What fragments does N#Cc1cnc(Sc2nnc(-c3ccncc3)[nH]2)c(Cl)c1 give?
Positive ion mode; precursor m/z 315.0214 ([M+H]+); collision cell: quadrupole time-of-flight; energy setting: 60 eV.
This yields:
Abundant (>30%)	105.045
Less abundant (5-30%)	78.035, 79.043, 123.015, 220.074
Low abundance (<5%)	80.050, 103.030, 118.053, 150.026, 193.064, 251.040, 255.044
